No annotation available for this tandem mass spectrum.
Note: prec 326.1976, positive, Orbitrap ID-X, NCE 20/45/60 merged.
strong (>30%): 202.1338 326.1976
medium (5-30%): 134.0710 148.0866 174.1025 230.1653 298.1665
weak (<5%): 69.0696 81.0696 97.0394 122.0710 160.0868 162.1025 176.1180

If [M+H]+ is correct, the neutral compound is 326.1976 - 1.0073 = 325.1903 Da.
My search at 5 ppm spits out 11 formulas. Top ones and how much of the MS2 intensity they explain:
C18H23N5O +0.2 ppm, 100%
C10H25ClFN9 -0.7 ppm, 53%
C15H24FN5O2 -3.3 ppm, 100%
C16H28N3O2P -4.9 ppm, 100%
Equal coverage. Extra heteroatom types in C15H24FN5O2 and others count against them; C18H23N5O stands (+0.2 ppm, RDBE 10).
Peak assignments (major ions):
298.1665 C16H20N5O+, loss of ethylene (C2H4)
230.1653 C14H20N3+, loss of C4H4N2O
202.1338 C12H16N3+, loss of C6H8N2O
148.0866 C8H10N3+, loss of C10H14N2O
134.0710 C7H8N3+, loss of C11H16N2O
Fragment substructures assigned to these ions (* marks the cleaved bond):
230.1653 *CC1CCN(c2cc(C3CCC3)ncn2)CC1
202.1338 *CCN(CC*)c1cc(C2CCC2)ncn1
148.0866 *N(*)c1cc(C2CCC2)ncn1
Conclusion: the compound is c1cnc(OCC2CCN(c3cc(C4CCC4)ncn3)CC2)cn1, formula C18H23N5O.
Isomers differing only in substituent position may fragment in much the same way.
